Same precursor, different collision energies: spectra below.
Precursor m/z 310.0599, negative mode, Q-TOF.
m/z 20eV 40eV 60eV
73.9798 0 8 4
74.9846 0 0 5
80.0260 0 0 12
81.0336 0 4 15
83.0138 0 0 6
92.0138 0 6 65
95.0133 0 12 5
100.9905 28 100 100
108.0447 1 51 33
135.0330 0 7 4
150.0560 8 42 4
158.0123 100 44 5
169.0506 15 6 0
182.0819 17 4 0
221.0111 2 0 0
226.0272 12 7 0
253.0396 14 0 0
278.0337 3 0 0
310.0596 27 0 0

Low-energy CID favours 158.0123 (C5H5ClN3O-), whereas high-energy CID favours 100.9905 (C3H2ClN2-).
1. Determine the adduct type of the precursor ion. [M-H]-
2. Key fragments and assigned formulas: 182.0819 C9H12NO3-, 158.0123 C5H5ClN3O-, 150.0560 C8H8NO2-, 100.9905 C3H2ClN2-, 95.0133 C5H3O2-, 81.0336 C5H5O-
3. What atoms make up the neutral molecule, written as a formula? C13H14ClN3O4
4. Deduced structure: COC(=O)c1cc(CN(C)C(=O)c2[nH]ncc2Cl)oc1C
